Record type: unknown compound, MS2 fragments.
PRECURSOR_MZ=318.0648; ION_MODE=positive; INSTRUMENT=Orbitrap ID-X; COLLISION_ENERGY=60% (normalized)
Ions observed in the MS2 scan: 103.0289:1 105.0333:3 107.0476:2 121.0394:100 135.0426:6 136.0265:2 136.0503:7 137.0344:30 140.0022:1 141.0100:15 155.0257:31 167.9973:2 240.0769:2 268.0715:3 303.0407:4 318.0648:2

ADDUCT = [M+H]+
NEUTRAL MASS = 317.0567
NEUTRAL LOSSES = CH3 (a methyl radical) to 303.0407
FORMULA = C15H12ClN3O3
GROUPS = methoxy, benzene ring, pyridine, aryl chloride
SMILES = COc1ccc(Cc2nc(-c3ccc(=O)[nH]c3)no2)cc1Cl
NAME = 5-{5-[(3-CHLORO-4-METHOXYPHENYL)METHYL]-1,2,4-OXADIAZOL-3-YL}-1,2-DIHYDROPYRIDIN-2-ONE
